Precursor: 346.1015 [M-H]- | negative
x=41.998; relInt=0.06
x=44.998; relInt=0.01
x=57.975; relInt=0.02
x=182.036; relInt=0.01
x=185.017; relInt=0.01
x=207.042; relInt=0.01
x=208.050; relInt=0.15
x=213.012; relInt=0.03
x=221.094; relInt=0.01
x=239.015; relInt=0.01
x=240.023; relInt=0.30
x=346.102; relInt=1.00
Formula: C20H17N3OS
Fragments: 240.023 C12H6N3OS-, 41.998 CNO-
Smiles: Cc1ccc(C(=O)Nc2cccc(-c3cn4ccsc4n3)c2)cc1C
Instrument: Orbitrap ID-X
Collision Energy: stepped or merged NCE 20/45/60
